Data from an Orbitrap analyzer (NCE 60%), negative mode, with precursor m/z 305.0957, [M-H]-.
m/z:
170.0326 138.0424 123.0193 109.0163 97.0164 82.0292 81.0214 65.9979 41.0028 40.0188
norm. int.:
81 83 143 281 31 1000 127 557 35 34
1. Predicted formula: C15H18N2O3S
2. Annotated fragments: 109.0163 C5H3NO2-; 82.0292 C4H4NO-; 65.9979 C3NO-
3. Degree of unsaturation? 8
4. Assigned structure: Cc1oncc1C(=O)NCC1(c2cccs2)CCOCC1
